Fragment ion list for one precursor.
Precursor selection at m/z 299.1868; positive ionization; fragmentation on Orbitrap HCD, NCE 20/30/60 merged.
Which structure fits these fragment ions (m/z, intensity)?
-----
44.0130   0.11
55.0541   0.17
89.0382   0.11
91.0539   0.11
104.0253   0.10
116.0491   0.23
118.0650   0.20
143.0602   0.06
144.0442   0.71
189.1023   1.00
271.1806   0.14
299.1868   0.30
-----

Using [M+H]+, the arithmetic 299.1868 - 1.0073 gives 298.1795 Da for M.
Entry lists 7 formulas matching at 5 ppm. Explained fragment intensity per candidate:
C9H24ClFN8 -0.4 ppm, 69%
C17H22N4O +0.5 ppm, 100%
C9H26N6O3S +2.7 ppm, 14%
C14H23FN4O2 -3.3 ppm, 32%
Fragment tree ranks C17H22N4O first (+0.5 ppm, RDBE 9).
Interpreting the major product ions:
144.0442 C9H6NO+, loss of C8H17N3
118.0650 C8H8N+, loss of C9H15N3O
116.0491 C8H6N+, loss of C9H17N3O
91.0539 C7H7+, loss of C10H16N4O
89.0382 C7H5+, loss of C10H18N4O
55.0541 C4H7+, loss of C13H16N4O
Structural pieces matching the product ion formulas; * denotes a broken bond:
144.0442 *c1ccc(C(=O)N(*)CC)cc1
We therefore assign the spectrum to CCN(C(=O)c1ccc(-n2ccnn2)cc1)C1CCCCC1, a compound of formula C17H22N4O.
